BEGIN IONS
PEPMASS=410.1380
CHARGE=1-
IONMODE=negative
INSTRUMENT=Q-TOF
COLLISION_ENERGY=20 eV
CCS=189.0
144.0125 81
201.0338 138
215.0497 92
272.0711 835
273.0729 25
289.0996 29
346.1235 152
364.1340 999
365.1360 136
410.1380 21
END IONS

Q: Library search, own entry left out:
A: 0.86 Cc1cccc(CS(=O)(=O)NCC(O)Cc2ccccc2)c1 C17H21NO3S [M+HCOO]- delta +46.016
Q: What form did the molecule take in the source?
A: [M+HCOO]-
Q: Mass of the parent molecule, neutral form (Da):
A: 365.1409
Q: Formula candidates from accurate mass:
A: C20H20ClN5 (-2.5 ppm), C17H23N3O4S (-3.1 ppm), C17H20F5NO2 (-4.4 ppm); 83 CHNOPSFCl formulas within 10 ppm
Q: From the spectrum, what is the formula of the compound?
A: C17H23N3O4S
Q: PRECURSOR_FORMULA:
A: C18H24N3O6S-
Q: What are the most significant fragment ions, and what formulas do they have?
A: 364.1340 C17H22N3O4S-; 346.1235 C17H20N3O3S-; 272.0711 C10H14N3O4S-; 215.0497 C8H11N2O3S-; 201.0338 C7H9N2O3S-
Q: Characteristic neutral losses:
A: CH2O2 (formic acid from the adduct) to 364.1340
Q: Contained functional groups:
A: amide; alcohol; sulfonamide; benzene ring
Q: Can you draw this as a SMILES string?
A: c1ccccc1CC(O)CN(C)S(=O)(=O)c1cc(C(=O)NC)n(C)c1
Q: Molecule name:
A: 4-[(2-hydroxy-3-phenylpropyl)(methyl)sulfamoyl]-N,1-dimethyl-1H-pyrrole-2-carboxamide
